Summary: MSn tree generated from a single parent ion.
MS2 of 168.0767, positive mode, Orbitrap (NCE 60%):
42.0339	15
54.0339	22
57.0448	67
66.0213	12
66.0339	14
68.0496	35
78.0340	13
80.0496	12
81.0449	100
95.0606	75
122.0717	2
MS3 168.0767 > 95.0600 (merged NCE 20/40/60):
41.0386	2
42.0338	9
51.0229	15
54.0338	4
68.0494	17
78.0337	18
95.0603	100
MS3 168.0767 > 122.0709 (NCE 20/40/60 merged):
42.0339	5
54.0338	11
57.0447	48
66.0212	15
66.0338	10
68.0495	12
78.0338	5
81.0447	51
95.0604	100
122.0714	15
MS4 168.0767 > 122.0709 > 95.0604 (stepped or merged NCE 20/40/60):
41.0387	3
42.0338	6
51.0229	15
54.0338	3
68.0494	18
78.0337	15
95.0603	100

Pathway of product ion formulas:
C7H10N3O2+ -(C2H3NO2)-> C5H7N2+
C7H10N3O2+ -(CH2O2)-> C6H8N3+ -(CHN)-> C5H7N2+
ADDUCT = [M+H]+
FORMULA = C7H9N3O2
NAME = 6-Methyl-2-(methylamino)pyrimidine-4-carboxylic acid
SMILES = Cc1cc(C(=O)O)nc(NC)n1
